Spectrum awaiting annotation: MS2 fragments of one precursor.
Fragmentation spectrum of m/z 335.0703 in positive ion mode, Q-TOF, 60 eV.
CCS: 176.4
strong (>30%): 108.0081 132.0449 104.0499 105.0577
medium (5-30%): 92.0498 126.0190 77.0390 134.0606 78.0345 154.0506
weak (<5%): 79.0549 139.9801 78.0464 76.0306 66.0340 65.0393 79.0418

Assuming [M+H-NH3]+, subtracting the adduct gives 335.0703 + 16.0193 = 351.0896 Da for the neutral.
Even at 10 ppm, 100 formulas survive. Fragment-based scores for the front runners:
C14H15FN5O3P -0.2 ppm, 100%
C15H17N3O5S +1.9 ppm, 100%
C10H12F3N7O4 -2.0 ppm, 100%
C17H14N5O2P +3.0 ppm, 100%
C15H17N3O5S or C10H12F3N7O4? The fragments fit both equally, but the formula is C15H17N3O5S (+1.9 ppm, RDBE 9).
Fragment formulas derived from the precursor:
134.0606 C8H8NO+, loss of C7H7NO4S
132.0449 C8H6NO+, loss of C7H9NO4S
108.0081 C5H2NO2+, loss of C10H13NO3S
105.0577 C7H7N+, loss of C8H8NO5S
104.0499 C7H6N+, loss of C8H9NO5S
92.0498 C6H6N+, loss of C9H9NO5S
79.0549 C6H7+, loss of C9H8N2O5S
78.0345 C5H4N+, loss of C10H11NO5S
77.0390 C6H5+, loss of C9H10N2O5S; phenyl
Taken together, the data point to CCn1cc(S(=O)(=O)N(C)c2ccc(C(N)=O)cc2)cc1C(=O)O (C15H17N3O5S).
